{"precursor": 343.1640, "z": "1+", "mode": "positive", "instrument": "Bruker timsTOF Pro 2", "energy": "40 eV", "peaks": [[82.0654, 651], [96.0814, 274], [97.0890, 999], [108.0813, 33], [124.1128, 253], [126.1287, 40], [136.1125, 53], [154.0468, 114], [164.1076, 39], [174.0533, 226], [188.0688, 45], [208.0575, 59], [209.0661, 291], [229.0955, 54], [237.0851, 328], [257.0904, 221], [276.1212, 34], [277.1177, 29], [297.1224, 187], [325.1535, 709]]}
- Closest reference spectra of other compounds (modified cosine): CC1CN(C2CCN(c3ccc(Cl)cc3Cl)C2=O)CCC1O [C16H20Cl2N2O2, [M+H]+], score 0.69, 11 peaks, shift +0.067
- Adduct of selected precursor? [M+H]+
- Which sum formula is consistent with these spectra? C17H21F3N2O2
- Formula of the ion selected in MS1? C17H22F3N2O2+
- What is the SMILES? CC1(O)CCCN(C2CCN(c3ccccc3C(F)(F)F)C2=O)C1
